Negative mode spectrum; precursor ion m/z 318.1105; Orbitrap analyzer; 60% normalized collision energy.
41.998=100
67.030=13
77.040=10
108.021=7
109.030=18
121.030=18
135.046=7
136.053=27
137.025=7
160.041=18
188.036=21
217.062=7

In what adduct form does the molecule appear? [M-H]-. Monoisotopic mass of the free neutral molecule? 319.1168. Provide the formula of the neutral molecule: C15H17N3O5. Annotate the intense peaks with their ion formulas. 160.041 C9H6NO2-; 136.053 C8H8O2-; 41.998 CNO-. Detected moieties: carboxylic acid, amide, methoxy, benzene ring, pyrazole. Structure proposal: n1(CC(=O)O)cc(NC(=O)c2cc(OC)c(C)c(OC)c2)cn1.
